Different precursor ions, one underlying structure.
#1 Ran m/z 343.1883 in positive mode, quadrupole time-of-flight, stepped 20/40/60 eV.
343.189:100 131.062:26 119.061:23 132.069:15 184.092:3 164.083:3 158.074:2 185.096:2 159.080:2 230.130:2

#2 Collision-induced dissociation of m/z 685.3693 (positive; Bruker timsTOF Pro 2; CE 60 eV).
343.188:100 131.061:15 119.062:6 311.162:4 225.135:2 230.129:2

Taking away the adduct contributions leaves 342.1810 from 343.1883 as [M+H]+, 342.1810 from 685.3693 as [2M+H]+.
Q: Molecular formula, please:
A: C17H22N6O2
Q: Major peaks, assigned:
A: from the [M+H]+ precursor, 132.069 C8H8N2+; 131.062 C8H7N2+; 119.061 C7H7N2+
Q: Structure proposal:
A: CCn1c(C2CC(OC)CN2Cc2cccc3nccn23)n[nH]c1=O
